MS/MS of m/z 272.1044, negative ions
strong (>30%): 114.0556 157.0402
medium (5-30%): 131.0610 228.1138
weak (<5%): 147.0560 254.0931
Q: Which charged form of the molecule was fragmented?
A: [M-H]-
Q: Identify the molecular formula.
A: C14H15N3O3
Q: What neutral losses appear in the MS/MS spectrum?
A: H2O (water) to 254.0931; CO2 (carbon dioxide) to 228.1138
Q: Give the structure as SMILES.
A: O=C(O)C1CCCN1C(=O)Cc1[nH]nc2ccccc12
Q: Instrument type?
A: Orbitrap ID-X
Q: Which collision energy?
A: 30% (normalized)
